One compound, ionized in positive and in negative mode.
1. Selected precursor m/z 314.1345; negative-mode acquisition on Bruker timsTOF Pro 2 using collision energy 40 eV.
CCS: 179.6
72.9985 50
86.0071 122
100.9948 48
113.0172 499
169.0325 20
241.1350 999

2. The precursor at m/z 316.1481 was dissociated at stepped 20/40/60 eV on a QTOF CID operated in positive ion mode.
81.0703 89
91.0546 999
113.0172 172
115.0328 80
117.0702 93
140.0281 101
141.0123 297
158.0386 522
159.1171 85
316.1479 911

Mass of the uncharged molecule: 315.1418 from 314.1345 as [M-H]-; 315.1408 from 316.1481 as [M+H]+.
formula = C17H21N3OS
fragments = from the [M-H]- precursor, 113.0172 C4H5N2S-
smiles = c1ccc(C2(CNC(=O)Cc3nnc(C)s3)CCCC2)cc1
